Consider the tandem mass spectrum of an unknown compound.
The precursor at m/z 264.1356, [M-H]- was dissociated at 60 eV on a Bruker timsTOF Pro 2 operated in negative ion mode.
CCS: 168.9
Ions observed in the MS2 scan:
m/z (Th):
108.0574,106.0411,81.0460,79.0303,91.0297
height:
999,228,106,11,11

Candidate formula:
C13H19N3O3
Propose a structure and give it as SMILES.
Cc1cnc(NCC(C(=O)O)C2CCOCC2)nc1
